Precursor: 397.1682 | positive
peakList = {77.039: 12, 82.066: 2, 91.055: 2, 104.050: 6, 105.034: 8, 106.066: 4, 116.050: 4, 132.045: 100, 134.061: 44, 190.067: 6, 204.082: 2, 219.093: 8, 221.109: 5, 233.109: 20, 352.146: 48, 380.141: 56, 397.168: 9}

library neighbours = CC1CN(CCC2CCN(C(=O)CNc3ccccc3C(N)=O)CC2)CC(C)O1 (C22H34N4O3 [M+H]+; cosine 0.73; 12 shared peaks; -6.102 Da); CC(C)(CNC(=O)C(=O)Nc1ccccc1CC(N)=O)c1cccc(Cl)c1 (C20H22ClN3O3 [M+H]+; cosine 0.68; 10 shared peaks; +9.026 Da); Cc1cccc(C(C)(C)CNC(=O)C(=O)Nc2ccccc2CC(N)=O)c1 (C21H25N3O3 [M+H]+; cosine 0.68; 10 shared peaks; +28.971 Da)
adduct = [M+H]+
neutral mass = 396.1598
formula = C21H21FN4O3
fragments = 380.141 C21H19FN3O3+; 352.146 C20H19FN3O2+; 233.109 C13H14FN2O+; 221.109 C12H14FN2O+; 219.093 C12H12FN2O+; 190.067 C11H9FNO+; 134.061 C8H8NO+; 105.034 C7H5O+
smiles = NC(=O)c1ccccc1NCC(=O)N1CCC(c2noc3cc(F)ccc23)CC1
instrument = Bruker timsTOF Pro 2
collision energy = 20/40/60 eV combined
ccs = 195.6
